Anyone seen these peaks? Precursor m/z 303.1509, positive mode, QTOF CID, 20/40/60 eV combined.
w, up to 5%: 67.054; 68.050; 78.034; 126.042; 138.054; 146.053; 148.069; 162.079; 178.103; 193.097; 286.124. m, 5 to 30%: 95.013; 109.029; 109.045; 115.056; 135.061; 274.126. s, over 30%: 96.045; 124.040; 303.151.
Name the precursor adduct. [M+H]+
Neutral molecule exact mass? 302.1431
Q: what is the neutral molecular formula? C17H19FN2O2
Give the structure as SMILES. NCc1cc(C(=O)N2CCCC2Cc2cccc(F)c2)co1
